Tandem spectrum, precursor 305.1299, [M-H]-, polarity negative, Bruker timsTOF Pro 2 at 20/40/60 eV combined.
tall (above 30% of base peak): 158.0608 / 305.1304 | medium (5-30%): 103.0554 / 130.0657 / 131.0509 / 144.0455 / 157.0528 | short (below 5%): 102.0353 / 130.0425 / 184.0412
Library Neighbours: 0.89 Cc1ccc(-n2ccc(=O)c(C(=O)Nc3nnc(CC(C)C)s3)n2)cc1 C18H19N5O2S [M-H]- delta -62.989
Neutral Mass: 306.1368
Formula: C19H18N2O2
Fragments: 158.0608 C10H8NO-, 157.0528 C10H7NO-, 144.0455 C9H6NO-
Smiles: CCc1ccccc1NC(=O)Cc1cc(-c2ccccc2)on1
Name: N-(2-ethylphenyl)-2-(5-phenyl-1,2-oxazol-3-yl)acetamide
